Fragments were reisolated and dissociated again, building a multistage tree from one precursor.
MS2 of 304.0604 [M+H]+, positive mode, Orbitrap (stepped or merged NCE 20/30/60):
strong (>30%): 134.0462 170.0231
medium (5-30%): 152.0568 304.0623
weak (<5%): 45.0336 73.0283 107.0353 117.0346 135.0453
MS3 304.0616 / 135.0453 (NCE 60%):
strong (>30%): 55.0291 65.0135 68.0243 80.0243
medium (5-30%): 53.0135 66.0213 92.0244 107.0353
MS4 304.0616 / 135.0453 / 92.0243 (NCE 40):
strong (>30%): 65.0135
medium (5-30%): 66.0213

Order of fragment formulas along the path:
C10H12ClFN5O3+, minus C5H4ClN5 gives C5H8FO3+
1. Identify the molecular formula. C10H11ClFN5O3
2. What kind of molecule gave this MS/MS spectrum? Nucleosides, nucleotides, and analogues > Purine nucleosides > Purine 2-deoxyribonucleosides
3. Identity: Clofarabine
4. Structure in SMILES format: Nc1nc(Cl)nc2c1ncn2C1OC(CO)C(O)C1F
